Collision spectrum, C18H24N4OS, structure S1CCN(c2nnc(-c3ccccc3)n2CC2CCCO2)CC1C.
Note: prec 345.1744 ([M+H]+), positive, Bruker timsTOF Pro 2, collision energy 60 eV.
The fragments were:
m/z 65.0378 = 5, 67.0543 = 17, 85.0651 = 12, 103.0419 = 5, 104.0498 = 27, 119.0605 = 12, 120.0696 = 5, 144.0563 = 16, 160.0747 = 29, 173.0829 = 100, 187.0982 = 20, 201.1137 = 47
Ion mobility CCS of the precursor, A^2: 181.9
